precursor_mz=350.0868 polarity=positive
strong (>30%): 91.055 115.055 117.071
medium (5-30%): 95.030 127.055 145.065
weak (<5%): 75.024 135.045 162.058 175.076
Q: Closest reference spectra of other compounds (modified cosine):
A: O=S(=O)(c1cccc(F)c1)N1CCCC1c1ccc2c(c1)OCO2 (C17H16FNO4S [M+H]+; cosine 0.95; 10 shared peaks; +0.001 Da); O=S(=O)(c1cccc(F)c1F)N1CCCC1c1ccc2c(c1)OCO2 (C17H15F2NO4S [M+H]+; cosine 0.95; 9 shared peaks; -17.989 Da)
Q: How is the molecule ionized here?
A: [M+H]+
Q: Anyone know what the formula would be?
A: C17H16FNO4S
Q: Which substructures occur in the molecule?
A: sulfonamide, benzene ring, pyrrolidine, aryl fluoride
Q: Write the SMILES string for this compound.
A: c12ccc(C3CCCN3S(=O)(=O)c3ccc(F)cc3)cc1OCO2
Q: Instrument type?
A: Bruker timsTOF Pro 2
Q: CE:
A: 60 eV
Q: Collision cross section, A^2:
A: 169.0
